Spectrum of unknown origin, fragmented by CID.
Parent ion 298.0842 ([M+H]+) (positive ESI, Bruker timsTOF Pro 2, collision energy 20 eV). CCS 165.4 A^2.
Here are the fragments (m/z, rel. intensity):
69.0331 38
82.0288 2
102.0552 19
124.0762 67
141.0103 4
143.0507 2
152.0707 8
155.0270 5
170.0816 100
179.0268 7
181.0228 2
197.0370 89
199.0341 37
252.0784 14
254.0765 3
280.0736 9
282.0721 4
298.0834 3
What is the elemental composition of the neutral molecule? C14H16ClNO4
Give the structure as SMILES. O=C(CCCOc1ccccc1Cl)NC1(C(=O)O)CC1
